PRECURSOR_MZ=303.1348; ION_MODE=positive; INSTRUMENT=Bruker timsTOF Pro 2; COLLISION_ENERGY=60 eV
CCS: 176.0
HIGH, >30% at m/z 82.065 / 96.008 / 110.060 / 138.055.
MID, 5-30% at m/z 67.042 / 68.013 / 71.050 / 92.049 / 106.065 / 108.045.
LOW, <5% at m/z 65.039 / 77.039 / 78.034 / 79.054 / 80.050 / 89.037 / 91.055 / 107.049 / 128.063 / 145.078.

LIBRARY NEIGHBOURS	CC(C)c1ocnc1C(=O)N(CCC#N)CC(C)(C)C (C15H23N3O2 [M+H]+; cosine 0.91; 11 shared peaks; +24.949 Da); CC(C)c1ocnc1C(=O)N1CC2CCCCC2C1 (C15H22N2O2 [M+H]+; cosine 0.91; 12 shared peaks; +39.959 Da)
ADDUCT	[M+H]+
CANDIDATE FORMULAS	C16H18N2O4 (+2.9 ppm), C12H22F3O3P (+5.5 ppm), C10H19N6O3P (+6.3 ppm); 40 CHNOPSFCl formulas within 10 ppm
FORMULA	C16H18N2O4
FRAGMENTS	138.055 C7H8NO2+, 110.060 C6H8NO+, 96.008 C4H2NO2+, 82.065 C5H8N+, 68.013 C3H2NO+
SMILES	COC(=O)c1cc(NC(=O)c2ncoc2C(C)C)ccc1C
